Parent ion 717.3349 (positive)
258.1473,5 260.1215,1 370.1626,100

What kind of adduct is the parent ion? [2M+Na]+. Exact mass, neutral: 347.1733. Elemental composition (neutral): C19H25NO5. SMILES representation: C1(C(=O)NCC2(c3ccc(OCC)cc3)CCOCC2)CC1C(=O)O. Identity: 2-({[4-(4-ethoxyphenyl)oxan-4-yl]methyl}carbamoyl)cyclopropane-1-carboxylic acid. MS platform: Bruker timsTOF Pro 2. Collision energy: 40 eV. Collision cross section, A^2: 272.8.
